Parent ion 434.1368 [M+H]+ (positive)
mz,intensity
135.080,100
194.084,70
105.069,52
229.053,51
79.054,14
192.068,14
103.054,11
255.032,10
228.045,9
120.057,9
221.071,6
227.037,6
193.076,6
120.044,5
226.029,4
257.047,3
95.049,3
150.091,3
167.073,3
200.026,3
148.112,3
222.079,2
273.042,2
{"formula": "C23H20ClN5O2", "fragments": "135.080 C9H11O+, 105.069 C8H9+, 103.054 C8H7+, 95.049 C6H7O+, 79.054 C6H7+", "smiles": "COc1ccc(C(C)NC(=O)c2nnn(-c3ccc(Cl)cc3)c2-c2cccnc2)cc1", "instrument": "Orbitrap ID-X", "collision_energy": "NCE 60"}
